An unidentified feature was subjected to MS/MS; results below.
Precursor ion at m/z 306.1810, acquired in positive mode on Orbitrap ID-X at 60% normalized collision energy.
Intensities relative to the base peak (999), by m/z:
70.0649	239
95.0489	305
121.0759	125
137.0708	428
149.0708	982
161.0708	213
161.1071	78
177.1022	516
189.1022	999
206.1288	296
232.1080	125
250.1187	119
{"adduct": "[M+H]+", "formula": "C16H23N3O3", "smiles": "CC(C)(C)OC(=O)N1CC(Cn2nc3c(cc2=O)CCC3)C1"}
